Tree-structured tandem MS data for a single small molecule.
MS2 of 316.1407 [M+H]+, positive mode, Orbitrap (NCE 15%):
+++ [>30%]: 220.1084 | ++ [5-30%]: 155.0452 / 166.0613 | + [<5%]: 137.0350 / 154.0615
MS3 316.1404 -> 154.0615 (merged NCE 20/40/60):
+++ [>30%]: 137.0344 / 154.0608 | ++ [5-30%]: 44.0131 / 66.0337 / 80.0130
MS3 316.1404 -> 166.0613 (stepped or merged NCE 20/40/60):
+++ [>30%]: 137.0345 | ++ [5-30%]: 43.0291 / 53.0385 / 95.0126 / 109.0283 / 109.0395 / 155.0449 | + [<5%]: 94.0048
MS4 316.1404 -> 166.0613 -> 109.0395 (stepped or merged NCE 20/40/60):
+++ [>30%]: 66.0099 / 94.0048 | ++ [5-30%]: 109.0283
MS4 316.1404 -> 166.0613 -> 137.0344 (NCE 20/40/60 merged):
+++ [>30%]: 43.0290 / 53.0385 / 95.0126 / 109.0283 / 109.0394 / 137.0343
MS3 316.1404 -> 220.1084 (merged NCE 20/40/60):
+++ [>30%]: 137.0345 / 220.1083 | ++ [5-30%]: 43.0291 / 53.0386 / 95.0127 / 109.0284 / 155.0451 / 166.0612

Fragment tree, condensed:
C15H18N5O3+ -(C9H10N2O)-> C6H8N3O2+
C15H18N5O3+ -(C8H10N2O)-> C7H8N3O2+ -(C2H3NO)-> C5H5N2O+
C15H18N5O3+ -(C8H10N2O)-> C7H8N3O2+ -(CH3N)-> C6H5N2O2+
C15H18N5O3+ -(C4H4N2O)-> C11H14N3O2+
formula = C15H17N5O3
smiles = Cn1nc(C(=O)N2CCCC(Oc3cccnn3)C2)ccc1=O
